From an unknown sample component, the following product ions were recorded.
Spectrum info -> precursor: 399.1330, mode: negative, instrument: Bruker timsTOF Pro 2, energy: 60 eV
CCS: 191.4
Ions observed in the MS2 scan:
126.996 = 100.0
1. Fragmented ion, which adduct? [M+HCOO]-
2. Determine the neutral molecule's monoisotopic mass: 354.1346
3. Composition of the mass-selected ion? C18H24ClN2O6-
4. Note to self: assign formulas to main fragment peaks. 126.996 C6H4ClO-
5. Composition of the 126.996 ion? C6H4ClO-
6. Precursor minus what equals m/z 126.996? C12H20N2O5
7. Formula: C17H23ClN2O4
8. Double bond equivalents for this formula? 7
9. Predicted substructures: amide; alcohol; benzene ring; piperidine; aryl chloride
10. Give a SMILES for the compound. CNC(=O)CC1(O)CCCN(C(=O)CCOc2ccc(Cl)cc2)C1
11. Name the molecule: 2-{1-[3-(4-chlorophenoxy)propanoyl]-3-hydroxypiperidin-3-yl}-N-methylacetamide
